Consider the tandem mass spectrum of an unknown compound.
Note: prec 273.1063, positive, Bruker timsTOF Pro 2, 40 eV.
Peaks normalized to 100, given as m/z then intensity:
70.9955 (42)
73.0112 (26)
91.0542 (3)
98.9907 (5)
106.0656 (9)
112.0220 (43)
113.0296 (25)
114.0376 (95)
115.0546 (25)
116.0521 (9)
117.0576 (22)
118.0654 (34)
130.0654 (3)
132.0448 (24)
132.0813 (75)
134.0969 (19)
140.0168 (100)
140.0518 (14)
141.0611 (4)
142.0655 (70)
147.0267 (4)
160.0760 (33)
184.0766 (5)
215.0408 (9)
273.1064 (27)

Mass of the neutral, [M+H]+ basis: 273.1063 - 1.0073 = 272.0990 Da
Q: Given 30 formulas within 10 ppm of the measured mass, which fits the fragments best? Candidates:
C12H17FN2O2S -1.7 ppm, 84%
C15H16N2OS +2.5 ppm, 95%
C8H13FN8S +8.2 ppm, 71%
Formula C15H16N2OS matches the most product ion signal (+2.5 ppm, 9 rings plus double bonds).
My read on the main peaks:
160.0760 C10H10NO+, loss of C5H7NS
142.0655 C10H8N+, loss of C5H9NOS
140.0168 C6H6NOS+, loss of C9H11N
132.0813 C9H10N+, loss of C6H7NOS
118.0654 C8H8N+, loss of C7H9NOS
114.0376 C5H8NS+, loss of C10H9NO
112.0220 C5H6NS+, loss of C10H11NO
The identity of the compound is Cc1nc(C)c(C(=O)N2c3ccccc3CC2C)s1, formula C15H16N2OS.
